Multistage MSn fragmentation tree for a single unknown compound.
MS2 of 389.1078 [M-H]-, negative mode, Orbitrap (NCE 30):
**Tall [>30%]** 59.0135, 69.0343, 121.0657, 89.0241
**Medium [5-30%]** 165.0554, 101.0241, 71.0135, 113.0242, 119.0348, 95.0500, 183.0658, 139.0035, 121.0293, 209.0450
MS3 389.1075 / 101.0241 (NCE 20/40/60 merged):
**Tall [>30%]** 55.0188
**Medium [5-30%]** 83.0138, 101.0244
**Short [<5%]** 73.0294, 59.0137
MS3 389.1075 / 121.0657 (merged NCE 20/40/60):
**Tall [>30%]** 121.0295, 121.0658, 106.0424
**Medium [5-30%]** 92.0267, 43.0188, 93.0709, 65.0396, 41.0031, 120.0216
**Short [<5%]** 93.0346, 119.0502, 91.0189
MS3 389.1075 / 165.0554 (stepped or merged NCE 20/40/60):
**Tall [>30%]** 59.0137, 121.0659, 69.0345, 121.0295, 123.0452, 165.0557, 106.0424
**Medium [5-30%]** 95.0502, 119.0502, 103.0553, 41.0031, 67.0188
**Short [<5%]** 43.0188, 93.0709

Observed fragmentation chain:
C16H21O11-, minus C12H16O8 gives C4H5O3-
C16H21O11-, minus C8H12O10 gives C8H9O-
C16H21O11-, minus C7H12O8 gives C9H9O3-
1. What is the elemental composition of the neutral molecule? C16H22O11
2. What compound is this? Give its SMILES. C=CC1C(OC2OC(CO)C(O)C(O)C2O)OC=C(C(=O)O)C1CC(=O)O
3. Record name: Secologanoside
4. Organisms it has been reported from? Sinoadina racemosa, Poraqueiba guianensis, Olea europaea, among others
